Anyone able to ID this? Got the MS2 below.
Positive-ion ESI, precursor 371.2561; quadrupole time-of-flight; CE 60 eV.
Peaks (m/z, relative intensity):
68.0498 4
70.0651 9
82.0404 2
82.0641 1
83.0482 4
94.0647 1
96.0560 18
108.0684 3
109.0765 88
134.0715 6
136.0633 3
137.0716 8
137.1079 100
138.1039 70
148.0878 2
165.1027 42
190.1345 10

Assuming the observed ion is [M+H]+, M is 371.2561 - 1.0073 = 370.2488 Da.
27 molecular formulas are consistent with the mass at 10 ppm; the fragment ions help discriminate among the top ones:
C17H31FN6O2 -1.2 ppm, 100%
C20H30N6O +1.9 ppm, 100%
C19H34N2O5 +5.5 ppm, 100%
Fragment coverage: C20H30N6O equals C19H34N2O5. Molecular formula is C20H30N6O (+1.9 ppm, RDBE 9).
Fragments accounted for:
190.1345 C11H16N3+, loss of C9H15N3O
165.1027 C9H13N2O+, loss of C11H18N4
138.1039 C7H12N3+, loss of C13H19N3O
137.1079 C8H13N2+, loss of C12H18N4O
137.0716 C7H9N2O+, loss of C13H22N4
134.0715 C7H8N3+, loss of C13H23N3O
109.0765 C6H9N2+, loss of C14H22N4O
96.0560 C4H6N3+, loss of C16H25N3O
70.0651 C4H8N+, loss of C16H23N5O; pyrrolinium (proline/pyrrolidine immonium)
Parts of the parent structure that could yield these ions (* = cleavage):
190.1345 *CCCC(*)c1nnc2n1CCCCC2
165.1027 *C(=O)Cc1c(C)nn(CC)c1C
138.1039 *c1nnc2n1CCCCC2
137.1079 *Cc1c(C)nn(CC)c1C
Formula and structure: C20H30N6O; CCn1nc(C)c(CC(=O)N2CCCC2c2nnc3n2CCCCC3)c1C
